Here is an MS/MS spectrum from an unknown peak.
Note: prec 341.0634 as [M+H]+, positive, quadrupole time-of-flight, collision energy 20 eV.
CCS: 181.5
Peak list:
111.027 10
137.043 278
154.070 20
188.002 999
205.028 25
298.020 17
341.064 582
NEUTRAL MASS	340.0551
PRECURSOR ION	C14H17N2O4S2+
FRAGMENTS	188.002 C6H6NO4S+, 137.043 C8H9S+
FORMULA	C14H16N2O4S2
RDBE	8
GROUPS	amide, sulfonamide, furan, thiophene
SMILES	O=S(N)(=O)c1cc(C(=O)N2CCc3sccc3C2C)c(C)o1
NAME	5-methyl-4-{4-methyl-4H,5H,6H,7H-thieno[3,2-c]pyridine-5-carbonyl}furan-2-sulfonamide
